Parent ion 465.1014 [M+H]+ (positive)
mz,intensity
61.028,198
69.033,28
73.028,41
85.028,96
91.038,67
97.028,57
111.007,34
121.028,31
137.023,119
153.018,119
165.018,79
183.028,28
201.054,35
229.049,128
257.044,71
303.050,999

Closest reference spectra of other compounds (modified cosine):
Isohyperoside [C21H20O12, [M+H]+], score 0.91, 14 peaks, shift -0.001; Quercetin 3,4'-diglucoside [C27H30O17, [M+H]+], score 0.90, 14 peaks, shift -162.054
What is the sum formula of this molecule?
C21H20O12
Which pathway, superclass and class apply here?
Shikimates and Phenylpropanoids > Flavonoids > Flavonols
Structure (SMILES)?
O=c1c(OC2OC(CO)C(O)C(O)C2O)c(-c2ccc(O)c(O)c2)oc2cc(O)cc(O)c12
Instrument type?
Orbitrap ID-X
Energy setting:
merged NCE 15/20/60
